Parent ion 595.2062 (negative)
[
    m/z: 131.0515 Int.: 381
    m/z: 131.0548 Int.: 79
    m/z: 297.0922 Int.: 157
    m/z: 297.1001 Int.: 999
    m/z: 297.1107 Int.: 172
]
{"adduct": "[2M-H]-", "formula": "C15H14N4O3", "fragments": "297.1001 C15H13N4O3-, 131.0515 C9H7O-", "groups": "amide, benzene ring, pyrazole", "smiles": "NC(=O)Cn1cc(NC(=O)C2=Cc3ccccc3OC2)cn1", "instrument": "Bruker timsTOF Pro 2", "collision_energy": "20/40/60 eV combined", "ccs": "236.5"}
